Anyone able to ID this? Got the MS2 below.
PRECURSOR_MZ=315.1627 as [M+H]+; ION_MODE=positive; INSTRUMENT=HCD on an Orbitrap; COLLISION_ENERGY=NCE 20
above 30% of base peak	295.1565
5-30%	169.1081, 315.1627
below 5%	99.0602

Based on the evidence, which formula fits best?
C14H20F2N4O2
Structure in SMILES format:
O=C(C1CCC(F)(F)CC1)N1CCCC(c2nc(=O)[nH][nH]2)C1
